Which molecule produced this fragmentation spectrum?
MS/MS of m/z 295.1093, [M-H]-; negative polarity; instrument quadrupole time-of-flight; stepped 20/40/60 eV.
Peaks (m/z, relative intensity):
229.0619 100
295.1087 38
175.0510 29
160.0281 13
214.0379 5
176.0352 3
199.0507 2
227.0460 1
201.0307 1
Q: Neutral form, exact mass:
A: 296.1161
Q: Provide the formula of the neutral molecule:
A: C17H16N2O3
Q: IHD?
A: 11
Q: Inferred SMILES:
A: CN1C(=O)c2ccc(NC(=O)C3CC4C=CC3C4)cc2C1=O
